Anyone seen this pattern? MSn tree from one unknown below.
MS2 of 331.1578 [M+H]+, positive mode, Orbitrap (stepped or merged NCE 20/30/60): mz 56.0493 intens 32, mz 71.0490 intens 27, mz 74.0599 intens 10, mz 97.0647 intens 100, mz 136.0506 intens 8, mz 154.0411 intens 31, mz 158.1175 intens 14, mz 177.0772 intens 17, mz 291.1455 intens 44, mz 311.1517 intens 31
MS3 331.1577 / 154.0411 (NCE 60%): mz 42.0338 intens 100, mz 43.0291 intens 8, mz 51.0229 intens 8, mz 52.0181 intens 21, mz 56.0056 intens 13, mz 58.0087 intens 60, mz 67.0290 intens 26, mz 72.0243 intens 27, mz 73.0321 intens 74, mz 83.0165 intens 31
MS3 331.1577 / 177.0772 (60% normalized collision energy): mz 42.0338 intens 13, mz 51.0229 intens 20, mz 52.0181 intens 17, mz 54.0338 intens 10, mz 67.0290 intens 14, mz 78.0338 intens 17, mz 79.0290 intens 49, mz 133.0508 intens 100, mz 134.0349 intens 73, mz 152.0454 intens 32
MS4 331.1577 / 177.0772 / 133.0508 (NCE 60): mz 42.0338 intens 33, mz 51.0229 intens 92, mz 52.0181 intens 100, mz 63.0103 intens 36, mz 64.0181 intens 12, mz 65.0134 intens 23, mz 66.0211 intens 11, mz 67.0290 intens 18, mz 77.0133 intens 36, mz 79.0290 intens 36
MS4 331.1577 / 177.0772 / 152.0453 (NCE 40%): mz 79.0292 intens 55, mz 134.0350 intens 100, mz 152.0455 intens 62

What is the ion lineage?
C14H21F2N4O3+, minus C8H16FNO2 gives C6H5FN3O+
C14H21F2N4O3+, minus C6H12F2O2 gives C8H9N4O+, minus C2H4O gives C6H5N4+
Q: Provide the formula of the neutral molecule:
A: C14H20F2N4O3
Q: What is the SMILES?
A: C(F)(F)c1c(NC(=O)N2CCOC(C3CCCO3)C2)cnn1C
